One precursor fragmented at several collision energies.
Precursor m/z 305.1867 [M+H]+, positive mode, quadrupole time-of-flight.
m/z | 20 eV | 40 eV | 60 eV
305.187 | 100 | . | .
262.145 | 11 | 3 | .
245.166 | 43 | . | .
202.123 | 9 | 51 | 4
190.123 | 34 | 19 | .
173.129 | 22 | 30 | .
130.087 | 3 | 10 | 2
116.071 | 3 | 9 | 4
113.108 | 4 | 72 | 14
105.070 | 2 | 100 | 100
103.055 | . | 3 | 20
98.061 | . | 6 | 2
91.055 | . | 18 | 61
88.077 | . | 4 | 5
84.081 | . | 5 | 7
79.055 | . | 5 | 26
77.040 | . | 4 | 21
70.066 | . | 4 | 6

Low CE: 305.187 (C17H25N2O3+) most intense. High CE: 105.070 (C8H9+) most intense.
Proposed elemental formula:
C17H24N2O3
Candidate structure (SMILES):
O=C(O)CCN1CCCN(C(=O)CCc2ccccc2)CC1
